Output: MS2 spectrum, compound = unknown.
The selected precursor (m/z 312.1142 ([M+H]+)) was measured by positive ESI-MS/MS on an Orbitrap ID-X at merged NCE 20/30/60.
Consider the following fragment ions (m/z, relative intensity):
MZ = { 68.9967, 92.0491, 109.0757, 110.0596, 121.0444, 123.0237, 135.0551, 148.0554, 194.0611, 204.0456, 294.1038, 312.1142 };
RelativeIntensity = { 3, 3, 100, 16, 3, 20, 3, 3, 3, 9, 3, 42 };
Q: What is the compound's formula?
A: C17H14FN3O2
Q: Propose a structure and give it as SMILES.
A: Cc1cccnc1NC(=O)Cc1cc(-c2ccccc2F)on1
